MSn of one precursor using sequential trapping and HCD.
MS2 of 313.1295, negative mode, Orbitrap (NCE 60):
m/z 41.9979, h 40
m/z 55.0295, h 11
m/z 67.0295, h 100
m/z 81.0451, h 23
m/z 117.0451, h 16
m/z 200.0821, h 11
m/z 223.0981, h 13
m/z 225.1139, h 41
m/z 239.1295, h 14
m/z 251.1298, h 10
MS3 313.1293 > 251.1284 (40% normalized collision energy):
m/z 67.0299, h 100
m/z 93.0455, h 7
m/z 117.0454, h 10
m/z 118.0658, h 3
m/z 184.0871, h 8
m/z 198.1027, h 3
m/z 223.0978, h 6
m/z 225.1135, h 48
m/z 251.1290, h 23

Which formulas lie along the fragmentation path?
C16H17N4O3- -(CH2O3)-> C15H15N4-
{"adduct": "[M-H]-", "formula": "C16H18N4O3", "smiles": "Cc1cc(Nc2ccccc2C(=O)O)nc(N2CCOCC2)n1"}
